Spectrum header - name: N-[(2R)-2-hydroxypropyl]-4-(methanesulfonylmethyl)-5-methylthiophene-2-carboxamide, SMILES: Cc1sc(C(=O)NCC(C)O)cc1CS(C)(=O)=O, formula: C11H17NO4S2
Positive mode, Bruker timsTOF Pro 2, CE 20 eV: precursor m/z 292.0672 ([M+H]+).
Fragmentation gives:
137.006	3
138.014	3
194.065	3
212.075	8
217.000	100
274.057	7
292.069	7
CCS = 167.7
